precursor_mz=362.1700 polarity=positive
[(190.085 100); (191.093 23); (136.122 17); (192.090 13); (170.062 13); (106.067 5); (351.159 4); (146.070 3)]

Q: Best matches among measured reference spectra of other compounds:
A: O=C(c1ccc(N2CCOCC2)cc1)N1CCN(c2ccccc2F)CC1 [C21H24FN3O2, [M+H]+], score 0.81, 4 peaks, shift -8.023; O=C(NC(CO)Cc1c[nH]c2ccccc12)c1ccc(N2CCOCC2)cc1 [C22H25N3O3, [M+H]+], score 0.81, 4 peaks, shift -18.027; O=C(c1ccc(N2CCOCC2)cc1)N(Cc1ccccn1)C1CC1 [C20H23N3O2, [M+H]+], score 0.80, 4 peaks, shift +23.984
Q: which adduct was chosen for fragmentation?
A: [M+H]+
Q: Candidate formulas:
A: C18H23N3O5 (-2.9 ppm), C16H22F3N3O3 (+3.9 ppm), C11H23ClF3N7O (+6.2 ppm), C19H19N7O (-6.6 ppm), C11H25F2N5O4S (+8.8 ppm); 64 CHNOPSFCl formulas within 10 ppm
Q: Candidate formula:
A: C18H23N3O5
Q: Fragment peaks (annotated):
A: 170.062 C11H8NO+; 106.067 C7H8N+
Q: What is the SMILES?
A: CC(OC(=O)c1ccc(N2CCOCC2)cc1)C(=O)NC(=O)NC1CC1
Q: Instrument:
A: Bruker timsTOF Pro 2
Q: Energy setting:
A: 40 eV
Q: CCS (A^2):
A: 246.5
